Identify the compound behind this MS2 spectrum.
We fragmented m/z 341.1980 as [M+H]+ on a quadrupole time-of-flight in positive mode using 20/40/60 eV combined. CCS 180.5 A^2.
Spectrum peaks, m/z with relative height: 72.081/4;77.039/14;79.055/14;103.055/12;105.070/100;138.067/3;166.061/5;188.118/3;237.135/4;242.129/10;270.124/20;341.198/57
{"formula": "C19H24N4O2", "smiles": "c1(NC(=O)C2CC(=O)N(C(C)C)C2)ccnn1CCc1ccccc1"}
